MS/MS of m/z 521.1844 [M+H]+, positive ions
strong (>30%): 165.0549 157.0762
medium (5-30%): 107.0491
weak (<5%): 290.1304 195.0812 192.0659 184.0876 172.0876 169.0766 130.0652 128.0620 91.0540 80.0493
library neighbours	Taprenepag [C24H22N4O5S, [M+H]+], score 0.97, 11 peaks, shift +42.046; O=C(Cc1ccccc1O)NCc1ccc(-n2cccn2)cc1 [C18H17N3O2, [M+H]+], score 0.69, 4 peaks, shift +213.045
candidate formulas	C18H33ClF3N6O2PS (+1.4 ppm), C27H28N4O5S (-1.8 ppm), C16H31Cl2F5N6O3 (+3.1 ppm), C21H31Cl2F5N4O (-4.6 ppm), C17H31F2N4O10P (+4.9 ppm); 238 CHNOPSFCl formulas within 5 ppm
formula	C27H28N4O5S
class	Azoles / Pyrazoles
groups	ester; sulfonamide; benzene ring; pyridine; pyrazole
name	Taprenepag isopropyl
smiles	n1cccc(S(=O)(=O)N(Cc2ccc(-n3cccn3)cc2)Cc2cccc(OCC(=O)OC(C)C)c2)c1
instrument	Orbitrap ID-X
collision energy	NCE 60%
